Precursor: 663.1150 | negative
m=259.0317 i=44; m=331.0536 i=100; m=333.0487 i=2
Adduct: [2M-H]-
Formula: C13H17ClN2O4S
Instrument: Bruker timsTOF Pro 2
Collision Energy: 40 eV
Ccs: 227.9
